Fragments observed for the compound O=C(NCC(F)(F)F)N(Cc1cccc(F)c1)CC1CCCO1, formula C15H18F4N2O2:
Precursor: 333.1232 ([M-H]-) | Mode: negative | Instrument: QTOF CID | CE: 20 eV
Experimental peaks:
#	peak_mz	Relative	Ion
1	95.030	3	C6H4F-
2	103.996	5	C3F2NO-
3	109.046	2	C7H6F-
4	124.001	13	C3HF3NO-
5	188.108	3	C12H14NO-
6	206.099	8	C12H13FNO-
7	208.115	100	C12H15FNO-
8	313.117	6	C15H16F3N2O2-
9	333.123	27	C15H17F4N2O2-
Ion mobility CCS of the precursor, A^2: 171.9
